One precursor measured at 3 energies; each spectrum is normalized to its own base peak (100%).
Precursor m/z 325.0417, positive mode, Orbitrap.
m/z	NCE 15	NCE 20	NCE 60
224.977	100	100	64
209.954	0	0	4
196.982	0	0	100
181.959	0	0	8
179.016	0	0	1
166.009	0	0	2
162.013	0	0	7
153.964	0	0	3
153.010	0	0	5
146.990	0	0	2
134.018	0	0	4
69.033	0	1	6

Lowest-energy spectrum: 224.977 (C10H6ClO2S+) on top. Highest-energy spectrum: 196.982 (C9H6ClOS+) on top.
Adduct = [M+H]+
Fragments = 224.977 C10H6ClO2S+; 196.982 C9H6ClOS+
Formula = C14H13ClN2O3S
Name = 3-chloro-N'-(cyclopropylcarbonyl)-6-methoxy-1-benzothiophene-2-carbohydrazide
Smiles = COc1ccc2c(Cl)c(C(=O)NNC(=O)C3CC3)sc2c1
